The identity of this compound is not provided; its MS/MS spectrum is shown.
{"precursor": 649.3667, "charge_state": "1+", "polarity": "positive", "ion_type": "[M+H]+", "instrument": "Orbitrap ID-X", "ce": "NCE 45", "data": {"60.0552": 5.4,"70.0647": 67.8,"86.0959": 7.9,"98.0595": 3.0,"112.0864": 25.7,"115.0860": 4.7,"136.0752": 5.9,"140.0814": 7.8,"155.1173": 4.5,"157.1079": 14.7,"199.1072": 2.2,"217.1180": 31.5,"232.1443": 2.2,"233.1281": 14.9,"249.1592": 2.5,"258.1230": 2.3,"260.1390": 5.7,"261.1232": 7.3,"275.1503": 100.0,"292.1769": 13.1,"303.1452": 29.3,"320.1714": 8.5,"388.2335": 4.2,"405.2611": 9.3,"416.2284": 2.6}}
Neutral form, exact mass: 648.3595. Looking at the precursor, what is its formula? C30H49N8O8+. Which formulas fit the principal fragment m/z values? 303.1452 C15H19N4O3+, 292.1769 C14H22N5O2+, 275.1503 C14H19N4O2+, 233.1281 C13H17N2O2+, 217.1180 C9H17N2O4+, 157.1079 C6H13N4O+, 112.0864 C5H10N3+, 70.0647 C4H8N+. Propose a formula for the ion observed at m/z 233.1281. C13H17N2O2+. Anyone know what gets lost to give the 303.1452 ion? C15H30N4O5. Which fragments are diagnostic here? 86.0959 = leucine/isoleucine immonium; 70.0647 = pyrrolinium (proline/pyrrolidine immonium). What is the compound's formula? C30H48N8O8. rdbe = 11. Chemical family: Organic Polymers / Polypeptides. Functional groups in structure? carboxylic acid, amide, phenol, alcohol, primary amine, guanidine, benzene ring. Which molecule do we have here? proctolin. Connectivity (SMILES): CC(C)CC(NC(=O)C(Cc1ccc(O)cc1)NC(=O)C(N)CCCN=C(N)N)C(=O)N1CCCC1C(=O)NC(C(=O)O)C(C)O.
